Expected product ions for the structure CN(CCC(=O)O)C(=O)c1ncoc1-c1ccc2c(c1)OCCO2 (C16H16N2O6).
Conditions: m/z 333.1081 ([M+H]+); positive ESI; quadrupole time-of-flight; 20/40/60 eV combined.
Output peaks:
<mz_array>333.108 315.097 243.076 230.045 202.050 175.052 174.055 163.040 148.042 147.044 135.044 107.013</mz_array>
<intensity_array>133 46 37 999 258 92 457 314 128 391 70 52</intensity_array>
<label>"C16H17N2O6+" "C16H15N2O5+" "C13H11N2O3+" "C12H8NO4+" "C11H8NO3+" "" "C10H8NO2+" "" "" "" "C8H7O2+" "C6H3O2+"</label>
